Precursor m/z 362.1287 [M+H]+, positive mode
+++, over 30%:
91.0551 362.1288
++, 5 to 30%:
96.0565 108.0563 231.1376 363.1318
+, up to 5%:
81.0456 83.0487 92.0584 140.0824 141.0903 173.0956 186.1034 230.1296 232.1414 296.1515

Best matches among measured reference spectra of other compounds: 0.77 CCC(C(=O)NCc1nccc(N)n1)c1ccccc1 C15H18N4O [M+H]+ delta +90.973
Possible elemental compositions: C16H19N5O3S (+1.6 ppm), C15H21ClFN3O4 (+2.7 ppm), C16H22ClF2N3S (+6.4 ppm); 88 CHNOPSFCl formulas within 10 ppm
Which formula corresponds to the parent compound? C16H19N5O3S
Note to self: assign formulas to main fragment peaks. 140.0824 C6H10N3O+, 108.0563 C5H6N3+, 96.0565 C4H6N3+, 91.0551 C7H7+
Annotated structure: COCCn1ccc(NS(=O)(=O)c2cnn(Cc3ccccc3)c2)n1
What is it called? 1-benzyl-N-[1-(2-methoxyethyl)-1H-pyrazol-3-yl]-1H-pyrazole-4-sulfonamide
Instrument: Bruker timsTOF Pro 2
Which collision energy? 20/40/60 eV combined
Collision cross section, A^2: 185.4
